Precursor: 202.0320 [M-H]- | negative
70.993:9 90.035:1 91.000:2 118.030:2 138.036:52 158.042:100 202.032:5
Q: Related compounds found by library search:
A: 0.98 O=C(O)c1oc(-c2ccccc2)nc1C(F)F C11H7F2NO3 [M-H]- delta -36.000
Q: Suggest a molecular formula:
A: C8H7F2NO3
Q: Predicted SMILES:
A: c1(C(F)F)nc(C2CC2)oc1C(=O)O
Q: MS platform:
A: Orbitrap ID-X
Q: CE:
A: 20% (normalized)
